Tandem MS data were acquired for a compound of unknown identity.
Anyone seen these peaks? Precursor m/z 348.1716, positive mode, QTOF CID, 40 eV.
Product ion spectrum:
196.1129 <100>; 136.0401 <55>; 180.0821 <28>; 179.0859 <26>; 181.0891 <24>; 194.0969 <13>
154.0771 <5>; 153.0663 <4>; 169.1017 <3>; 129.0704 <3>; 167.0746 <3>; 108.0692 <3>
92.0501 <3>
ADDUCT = [M+H]+
FORMULA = C21H21N3O2
SMILES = Cc1ccc(CC(NC(=O)c2c[nH]c(C)cc2=O)c2cccnc2)cc1
